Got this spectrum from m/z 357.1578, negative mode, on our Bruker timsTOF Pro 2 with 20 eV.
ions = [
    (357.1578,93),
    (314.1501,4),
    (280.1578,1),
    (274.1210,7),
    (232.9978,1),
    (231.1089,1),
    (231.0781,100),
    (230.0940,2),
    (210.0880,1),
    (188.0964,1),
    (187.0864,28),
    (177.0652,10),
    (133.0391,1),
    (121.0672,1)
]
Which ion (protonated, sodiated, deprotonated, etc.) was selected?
[M-H]-
Uncharged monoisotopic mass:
358.1641
Precursor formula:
C18H21N4O4-
Fragment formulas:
314.1501 C17H20N3O3-; 274.1210 C14H16N3O3-; 187.0864 C11H11N2O-; 177.0652 C9H9N2O2-
What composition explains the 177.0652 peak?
C9H9N2O2-
Neutral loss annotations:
CHNO (isocyanic acid) to 314.1501
Deduce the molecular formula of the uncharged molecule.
C18H22N4O4
In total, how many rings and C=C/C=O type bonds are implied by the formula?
10
What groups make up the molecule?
amide, methoxy, benzene ring, morpholine, pyrazole
Structure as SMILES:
COc1ccc(Cn2cc(C(=O)N3CCOC(CC(N)=O)C3)cn2)cc1
